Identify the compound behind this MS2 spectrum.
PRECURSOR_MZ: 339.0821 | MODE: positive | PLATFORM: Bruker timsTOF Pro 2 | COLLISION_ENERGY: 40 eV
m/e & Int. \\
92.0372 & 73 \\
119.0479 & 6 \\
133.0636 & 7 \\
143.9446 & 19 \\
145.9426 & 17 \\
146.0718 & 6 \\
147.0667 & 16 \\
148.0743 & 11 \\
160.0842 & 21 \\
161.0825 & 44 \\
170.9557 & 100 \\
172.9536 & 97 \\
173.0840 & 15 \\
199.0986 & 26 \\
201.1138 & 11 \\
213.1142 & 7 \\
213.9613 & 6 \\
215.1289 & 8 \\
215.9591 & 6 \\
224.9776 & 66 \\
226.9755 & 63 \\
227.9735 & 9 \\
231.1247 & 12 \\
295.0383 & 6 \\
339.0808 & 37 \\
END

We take [M+H]+, so the intact neutral weighs 339.0821 - 1.0073 = 338.0748 Da.
The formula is C14H19BrN4O (+1.8 ppm, RDBE 7).
Taking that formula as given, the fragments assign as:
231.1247 C12H15N4O+, loss of C2H5Br
224.9776 C7H6BrN4+, loss of C7H14O
201.1138 C11H13N4+, loss of C3H7BrO
199.0986 C11H11N4+, loss of C3H9BrO
173.0840 C9H9N4+, loss of C5H11BrO
161.0825 C8H9N4+, loss of C6H11BrO
147.0667 C7H7N4+, loss of C7H13BrO
Which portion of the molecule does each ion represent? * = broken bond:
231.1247 *OC1(C)CCN(c2nnc3ccc(*)cn23)CC1
Answer: 1-{6-bromo-[1,2,4]triazolo[4,3-a]pyridin-3-yl}-4-ethoxy-4-methylpiperidine; C14H19BrN4O; c1(Br)ccc2nnc(N3CCC(C)(OCC)CC3)n2c1
